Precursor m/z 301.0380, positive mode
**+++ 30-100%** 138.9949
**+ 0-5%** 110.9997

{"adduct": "[M+H]+", "candidate_formulas": "C15H9ClN2O3 (+1.8 ppm), C11H13ClF3O2P (+4.5 ppm), C7H12F4O6S (+5.5 ppm), C13H13FO3S2 (+5.7 ppm), C15H12Cl2F2 (+7.7 ppm); 71 CHNOPSFCl formulas within 10 ppm", "formula": "C15H9ClN2O3", "fragments": "110.9997 C6H4Cl+", "rdbe": "12", "smiles": "O=C(O)c1ccccc1-c1nnc(-c2cccc(Cl)c2)o1", "instrument": "Bruker timsTOF Pro 2", "collision_energy": "20 eV", "ccs": "162.9"}
